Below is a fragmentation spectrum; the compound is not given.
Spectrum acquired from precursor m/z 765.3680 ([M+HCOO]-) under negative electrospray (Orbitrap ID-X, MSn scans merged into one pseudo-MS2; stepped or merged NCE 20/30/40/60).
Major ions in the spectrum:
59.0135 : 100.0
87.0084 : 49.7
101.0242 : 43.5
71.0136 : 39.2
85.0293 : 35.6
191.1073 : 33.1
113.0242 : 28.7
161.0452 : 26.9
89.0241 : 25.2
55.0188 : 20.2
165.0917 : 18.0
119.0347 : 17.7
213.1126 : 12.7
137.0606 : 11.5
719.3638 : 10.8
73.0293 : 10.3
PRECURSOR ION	C39H57O15-
FORMULA	C38H56O13
RDBE	11
CLASS	Steroidal glycosides
NP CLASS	Terpenoids; Triterpenoids; Cucurbitane triterpenoids
GROUPS	ester; ketone; alcohol; glycoside; steroid-type tetracycle
NAME	Arvenin I
SMILES	CC(=O)OC(C)(C)C=CC(=O)C(C)(O)C1C(O)CC2(C)C3CC=C4C(CC(OC5OC(CO)C(O)C(O)C5O)C(=O)C4(C)C)C3(C)C(=O)CC12C
MAIN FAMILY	Cucurbitaceae
